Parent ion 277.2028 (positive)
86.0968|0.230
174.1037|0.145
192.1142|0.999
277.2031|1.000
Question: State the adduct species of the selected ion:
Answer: [M+H]+
Question: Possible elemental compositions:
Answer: C15H24N4O (+1.9 ppm), C14H29ClN2O (-4.8 ppm), C14H28O5 (+6.7 ppm), C8H21FN10 (+7.4 ppm); 7 CHNOPSFCl formulas within 10 ppm
Question: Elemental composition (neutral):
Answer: C15H24N4O
Question: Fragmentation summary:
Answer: 192.1142 C10H14N3O+, 174.1037 C10H12N3+, 86.0968 C5H12N+
Question: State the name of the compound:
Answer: 2-methyl-N-[2-methyl-2-(piperidin-1-yl)propyl]pyrimidine-4-carboxamide
Question: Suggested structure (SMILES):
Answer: Cc1nccc(C(=O)NCC(C)(C)N2CCCCC2)n1
Question: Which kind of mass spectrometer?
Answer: Bruker timsTOF Pro 2
Question: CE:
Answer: 20 eV
Question: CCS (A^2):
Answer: 167.7
